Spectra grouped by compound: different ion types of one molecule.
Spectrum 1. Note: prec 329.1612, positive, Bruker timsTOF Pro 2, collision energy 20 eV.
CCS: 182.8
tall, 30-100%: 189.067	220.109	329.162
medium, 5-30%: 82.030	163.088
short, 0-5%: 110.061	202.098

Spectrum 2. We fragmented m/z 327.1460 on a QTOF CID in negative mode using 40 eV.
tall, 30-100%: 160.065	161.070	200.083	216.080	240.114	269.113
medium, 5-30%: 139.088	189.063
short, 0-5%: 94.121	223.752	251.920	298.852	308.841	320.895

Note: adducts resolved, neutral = 328.1539 from 329.1612 as [M+H]+; 328.1533 from 327.1460 as [M-H]-.
Q: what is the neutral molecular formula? C17H20N4O3
Which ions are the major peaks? from the [M+H]+ precursor, 220.109 C11H14N3O2+, 189.067 C10H9N2O2+, 163.088 C9H11N2O+, 82.030 C4H4NO+
Structure, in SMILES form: C(C)n1c(=O)[nH]c2ccc(C(=O)N(C)Cc3conc3CC)cc21
So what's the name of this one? 3-ethyl-N-[(3-ethyl-1,2-oxazol-4-yl)methyl]-N-methyl-2-oxo-2,3-dihydro-1H-1,3-benzodiazole-5-carboxamide
